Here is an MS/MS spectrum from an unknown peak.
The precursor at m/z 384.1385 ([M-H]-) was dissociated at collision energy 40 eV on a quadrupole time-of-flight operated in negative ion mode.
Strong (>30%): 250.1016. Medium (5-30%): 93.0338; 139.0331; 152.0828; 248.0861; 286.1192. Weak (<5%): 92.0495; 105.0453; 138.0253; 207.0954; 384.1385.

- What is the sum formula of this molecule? C20H23N3O3S
- Detected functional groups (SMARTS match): amide, benzene ring, piperidine, thiazole
- Resolved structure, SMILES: O=C(Nc1nc(C2CC2)cs1)C1CCCN(C(=O)COc2ccccc2)C1
